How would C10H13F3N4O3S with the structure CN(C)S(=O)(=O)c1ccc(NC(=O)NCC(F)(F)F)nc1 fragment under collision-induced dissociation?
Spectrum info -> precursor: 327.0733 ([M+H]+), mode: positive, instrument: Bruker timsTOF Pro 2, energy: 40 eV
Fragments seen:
228.045:100[C8H10N3O3S+] 202.065:75[C7H12N3O2S+] 185.002:68[C6H5N2O3S+] 111.056:67 159.023:55 121.040:54 94.054:54 137.035:43 95.061:40 120.033:39 78.035:31 136.027:20 109.040:13 100.038:12[C2H5F3N+] 108.012:10[C2H6NO2S+] 93.045:8[C5H5N2+] 110.049:4 83.061:4 157.007:4[C5H5N2O2S+] 106.011:3[C3H2F2NO+]
